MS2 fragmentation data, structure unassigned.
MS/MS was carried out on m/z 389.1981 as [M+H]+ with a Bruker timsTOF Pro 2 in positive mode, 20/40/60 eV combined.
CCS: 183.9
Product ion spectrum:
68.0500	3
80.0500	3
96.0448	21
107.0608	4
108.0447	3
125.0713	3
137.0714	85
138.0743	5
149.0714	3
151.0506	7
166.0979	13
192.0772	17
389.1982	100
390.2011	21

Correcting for [M+H]+, the parent compound comes out at 389.1981 - 1.0073 = 388.1908 Da.
Formula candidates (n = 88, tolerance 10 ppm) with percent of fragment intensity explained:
C20H25FN4O3 -0.6 ppm, 86%
C23H24N4O2 +2.3 ppm, 86%
C13H22F2N10O2 +3.3 ppm, 86%
C17H26F2N4O4 -3.6 ppm, 86%
C15H28N6O4S +4.0 ppm, 86%
Fragment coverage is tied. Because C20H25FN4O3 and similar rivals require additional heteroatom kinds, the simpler C23H24N4O2 is chosen (+2.3 ppm; RDBE 14).
Annotated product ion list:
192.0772 C9H10N3O2+, loss of C14H15N
166.0979 C8H12N3O+, loss of C15H13NO
137.0714 C7H9N2O+, loss of C16H16N2O
107.0608 C6H7N2+, loss of C17H18N2O2
96.0448 C5H6NO+, loss of C18H19N3O
Hence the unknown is C(Cc1ccc(-c2ccccc2)cc1)NC(=O)N1CCc2ncnc(OC)c2C1, corresponding to C23H24N4O2.
